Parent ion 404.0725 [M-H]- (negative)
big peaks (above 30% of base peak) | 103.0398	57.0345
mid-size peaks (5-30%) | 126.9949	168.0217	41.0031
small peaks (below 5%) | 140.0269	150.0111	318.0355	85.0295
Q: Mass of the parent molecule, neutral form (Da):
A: 405.0802
Q: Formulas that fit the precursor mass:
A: C20H20ClNO4S (-0.9 ppm), C13H19F4N3O3S2 (-1.5 ppm), C13H14ClF6N5O (+1.7 ppm), C11H19ClF2N5O5P (+4.3 ppm), C10H21ClN5O8P (-4.6 ppm); 103 CHNOPSFCl formulas within 5 ppm
Q: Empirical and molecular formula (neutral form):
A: C20H20ClNO4S
Q: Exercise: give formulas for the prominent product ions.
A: 168.0217 C8H7ClNO-, 57.0345 C3H5O-, 41.0031 C2HO-
Q: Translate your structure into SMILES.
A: CC(C)(Oc1ccc(Cl)cc1)C(=O)NCC(O)c1ccc(-c2ccsc2)o1
Q: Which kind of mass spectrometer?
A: Orbitrap ID-X, MSn scans merged into one pseudo-MS2
Q: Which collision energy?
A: merged NCE 15/20/40/60
